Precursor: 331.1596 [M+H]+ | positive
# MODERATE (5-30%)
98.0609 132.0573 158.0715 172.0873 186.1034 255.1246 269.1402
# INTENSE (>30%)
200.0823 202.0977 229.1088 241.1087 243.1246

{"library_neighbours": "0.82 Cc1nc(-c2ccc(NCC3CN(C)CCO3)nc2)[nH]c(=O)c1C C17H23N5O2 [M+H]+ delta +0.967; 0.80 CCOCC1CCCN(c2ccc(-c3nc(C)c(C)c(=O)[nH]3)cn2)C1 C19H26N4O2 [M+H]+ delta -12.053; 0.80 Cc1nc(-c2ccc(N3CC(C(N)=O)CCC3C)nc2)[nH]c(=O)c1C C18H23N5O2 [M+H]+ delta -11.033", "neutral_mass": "330.1514", "formula": "C17H22N4OS", "groups": "thioether, pyridine, pyrrolidine, pyrimidine", "smiles": "CSCC1CCN(c2ccc(-c3nc(C)c(C)c(=O)[nH]3)cn2)C1", "instrument": "Bruker timsTOF Pro 2", "collision_energy": "60 eV", "ccs": "186.9"}
